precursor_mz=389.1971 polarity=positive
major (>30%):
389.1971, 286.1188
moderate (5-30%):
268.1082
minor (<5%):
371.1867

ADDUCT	[M+H]+
NEUTRAL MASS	388.1899
FORMULA	C23H24N4O2
SMILES	c1ccccc1N(CC)C(=O)c1cc2c(=O)n(CC(C)C)c3ccccc3n2n1
NAME	N-ETHYL-5-(2-METHYLPROPYL)-4-OXO-N-PHENYL-4H,5H-PYRAZOLO[1,5-A]QUINOXALINE-2-CARBOXAMIDE
INSTRUMENT	Orbitrap ID-X
COLLISION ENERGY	NCE 20%
